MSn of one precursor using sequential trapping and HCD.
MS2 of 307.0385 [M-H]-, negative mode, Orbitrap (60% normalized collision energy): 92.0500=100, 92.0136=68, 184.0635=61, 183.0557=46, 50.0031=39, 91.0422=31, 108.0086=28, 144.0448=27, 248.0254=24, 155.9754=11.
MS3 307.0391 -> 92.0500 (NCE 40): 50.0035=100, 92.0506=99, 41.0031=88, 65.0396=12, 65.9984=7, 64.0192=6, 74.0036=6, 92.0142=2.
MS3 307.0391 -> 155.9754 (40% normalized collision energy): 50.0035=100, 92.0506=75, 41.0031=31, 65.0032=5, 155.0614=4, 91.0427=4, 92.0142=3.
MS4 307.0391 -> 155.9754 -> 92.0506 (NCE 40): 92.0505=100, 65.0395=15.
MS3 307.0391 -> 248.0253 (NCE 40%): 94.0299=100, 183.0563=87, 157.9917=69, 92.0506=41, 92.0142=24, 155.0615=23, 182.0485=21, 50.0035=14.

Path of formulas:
C13H11N2O5S- -(C7H5NO5S)-> C6H6N-
C13H11N2O5S- -(C8H9NO2)-> C5H2NO3S-
C13H11N2O5S- -(C2H3O2)-> C11H8N2O3S-
What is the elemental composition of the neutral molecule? C13H12N2O5S
Identify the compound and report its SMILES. COc1ccc(S(=O)(=O)Nc2ccc(C(=O)O)cc2)cn1
